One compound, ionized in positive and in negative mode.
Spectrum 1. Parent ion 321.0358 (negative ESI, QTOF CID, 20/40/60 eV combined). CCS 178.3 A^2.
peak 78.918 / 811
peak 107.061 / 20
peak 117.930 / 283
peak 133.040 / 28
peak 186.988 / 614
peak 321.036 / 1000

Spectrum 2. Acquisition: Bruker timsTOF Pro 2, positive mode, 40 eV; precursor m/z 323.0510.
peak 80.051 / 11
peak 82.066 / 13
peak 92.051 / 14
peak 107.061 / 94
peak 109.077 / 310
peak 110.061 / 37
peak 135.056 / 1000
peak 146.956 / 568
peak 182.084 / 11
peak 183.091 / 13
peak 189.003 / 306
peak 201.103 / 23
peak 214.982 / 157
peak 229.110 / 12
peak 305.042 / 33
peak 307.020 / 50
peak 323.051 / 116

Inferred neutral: 322.0431 from 321.0358 as [M-H]-, 322.0437 from 323.0510 as [M+H]+
{"formula": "C13H15BrN4O", "fragments": "from the [M+H]+ precursor, 214.982 C7H8BrN2O+, 189.003 C6H10BrN2+, 146.956 C3H4BrN2+, 135.056 C7H7N2O+, 109.077 C6H9N2+", "smiles": "Cc1ccncc1NC(=O)c1[nH]nc(C(C)C)c1Br", "name": "4-bromo-N-(4-methylpyridin-3-yl)-3-(propan-2-yl)-1H-pyrazole-5-carboxamide"}
